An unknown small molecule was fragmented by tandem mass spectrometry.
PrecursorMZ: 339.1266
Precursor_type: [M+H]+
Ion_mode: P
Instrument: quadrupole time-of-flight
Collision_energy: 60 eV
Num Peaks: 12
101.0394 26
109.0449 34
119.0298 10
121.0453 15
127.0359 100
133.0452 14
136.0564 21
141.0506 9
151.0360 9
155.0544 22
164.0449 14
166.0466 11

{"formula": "C15H16F2N4O3", "groups": "urea; benzene ring; morpholine; aryl fluoride", "smiles": "Cc1nonc1CNC(=O)N1CCOC(c2ccc(F)cc2F)C1"}
